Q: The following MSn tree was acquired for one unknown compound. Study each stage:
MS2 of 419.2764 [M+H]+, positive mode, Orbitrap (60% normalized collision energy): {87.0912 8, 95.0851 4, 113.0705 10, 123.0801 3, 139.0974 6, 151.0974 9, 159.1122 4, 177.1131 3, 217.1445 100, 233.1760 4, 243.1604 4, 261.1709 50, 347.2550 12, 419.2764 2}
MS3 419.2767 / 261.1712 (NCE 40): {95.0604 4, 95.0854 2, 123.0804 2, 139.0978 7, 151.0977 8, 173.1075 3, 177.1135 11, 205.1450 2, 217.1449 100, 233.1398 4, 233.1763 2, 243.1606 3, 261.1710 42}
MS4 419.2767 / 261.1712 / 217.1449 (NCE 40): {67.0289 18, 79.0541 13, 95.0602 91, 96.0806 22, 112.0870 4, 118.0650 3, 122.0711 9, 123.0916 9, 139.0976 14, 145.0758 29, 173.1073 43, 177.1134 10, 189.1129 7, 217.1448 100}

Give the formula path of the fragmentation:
C21H35N6O3+, minus C7H14N2O2 gives C14H21N4O+, minus C2H4O gives C12H17N4+
1. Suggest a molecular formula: C21H34N6O3
2. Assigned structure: CCNc1cc(N2CCCC(CCC(=O)N3CCN(C(=O)OCC)CC3)C2)ncn1
3. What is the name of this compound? ethyl 4-(3-{1-[6-(ethylamino)pyrimidin-4-yl]piperidin-3-yl}propanoyl)piperazine-1-carboxylate
